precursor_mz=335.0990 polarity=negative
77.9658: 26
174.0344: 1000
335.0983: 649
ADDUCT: [M-H]-
CANDIDATE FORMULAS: C16H21N2O2PS (+0.4 ppm), C15H17FN4O2S (+1.9 ppm), C12H21N2O7P (-7.0 ppm); 84 CHNOPSFCl formulas within 10 ppm
FORMULA: C15H17FN4O2S
SMILES: CCn1cc(S(=O)(=O)NCCc2c[nH]c3ccc(F)cc23)cn1
INSTRUMENT: Bruker timsTOF Pro 2
COLLISION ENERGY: 20 eV
CCS: 167.2
